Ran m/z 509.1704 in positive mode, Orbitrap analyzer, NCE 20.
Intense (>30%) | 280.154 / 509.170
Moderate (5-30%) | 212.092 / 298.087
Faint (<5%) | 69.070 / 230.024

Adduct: [M+H]+
Formula: C25H27F3N2O4S
Fragments: 298.087 C15H15F3NS+, 212.092 C10H14NO4+
Smiles: O=c1cc(CN2CCOCC2)occ1OCCCCCSc1ccnc2cc(C(F)(F)F)ccc12
